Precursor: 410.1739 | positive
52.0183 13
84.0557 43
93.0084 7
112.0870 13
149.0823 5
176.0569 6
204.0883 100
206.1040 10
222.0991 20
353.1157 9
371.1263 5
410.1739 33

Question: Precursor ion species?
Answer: [M+H]+
Question: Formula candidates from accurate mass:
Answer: C14H28ClN7O3S (+0.8 ppm), C20H20FN7O2 (+0.9 ppm), C19H33ClFNOS2 (-2.4 ppm), C19H24F5NO3 (-2.5 ppm), C11H26ClF2N7O5 (+3.5 ppm); 63 CHNOPSFCl formulas within 5 ppm
Question: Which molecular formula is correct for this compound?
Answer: C20H20FN7O2
Question: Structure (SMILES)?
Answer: CCN1Cc2c(ccc(F)c2C#N)OC(C)CNC(=O)c2c(N)nn3ccc1nc23
Question: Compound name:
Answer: elzovantinib
Question: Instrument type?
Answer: Orbitrap ID-X, MSn scans merged into one pseudo-MS2
Question: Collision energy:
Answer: NCE 20/40/45/60 merged
